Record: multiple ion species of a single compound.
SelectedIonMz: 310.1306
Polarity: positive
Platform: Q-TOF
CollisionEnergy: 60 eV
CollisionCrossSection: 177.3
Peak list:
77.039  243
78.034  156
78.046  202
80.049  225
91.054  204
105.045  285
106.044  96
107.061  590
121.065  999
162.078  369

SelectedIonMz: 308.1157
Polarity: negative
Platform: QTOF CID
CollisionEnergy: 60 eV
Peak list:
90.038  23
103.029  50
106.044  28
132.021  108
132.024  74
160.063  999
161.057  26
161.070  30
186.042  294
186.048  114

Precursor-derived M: 309.1233 from 310.1306 as [M+H]+, 309.1230 from 308.1157 as [M-H]-.
{"formula": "C16H15N5O2", "fragments": "from the [M+H]+ precursor, 162.078 C7H8N5+; 121.065 C8H9O+; 91.054 C7H7+; 80.049 C5H6N+; 77.039 C6H5+", "smiles": "COc1ccc(CC(=O)Nc2nnc(-c3ccccn3)[nH]2)cc1"}
